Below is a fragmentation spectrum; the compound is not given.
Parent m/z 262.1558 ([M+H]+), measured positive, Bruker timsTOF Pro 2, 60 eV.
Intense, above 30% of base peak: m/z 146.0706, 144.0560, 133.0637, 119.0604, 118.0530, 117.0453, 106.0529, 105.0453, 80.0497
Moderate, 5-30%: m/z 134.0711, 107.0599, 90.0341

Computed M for [M+H]+: 262.1558 - 1.0073 = 261.1485
Formula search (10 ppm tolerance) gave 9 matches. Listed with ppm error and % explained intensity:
C14H19N3O2 +3.1 ppm, 100%
C12H24NO3P -3.3 ppm, 56%
C13H24ClNO2 -4.0 ppm, 32%
C7H16FN9O +9.0 ppm, 70%
C14H19N3O2 (+3.1 ppm, RDBE 7) gives the best fit to the product ions.
Fragment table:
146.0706 C8H8N3+, loss of C6H12O2
144.0560 C8H6N3+, loss of C6H14O2
134.0711 C7H8N3+, loss of C7H12O2
119.0604 C7H7N2+, loss of C7H13NO2
118.0530 C7H6N2+, loss of C7H14NO2
117.0453 C7H5N2+, loss of C7H15NO2
Substructures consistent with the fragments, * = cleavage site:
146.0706 *CNc1ccc(C#N)cc1N*
144.0560 *CNc1ccc(C#N)cc1N*
134.0711 *Nc1ccc(C#N)cc1N*
So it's CCCNc1ccc(C#N)cc1NC(=O)C(C)OC, which fits C14H19N3O2.
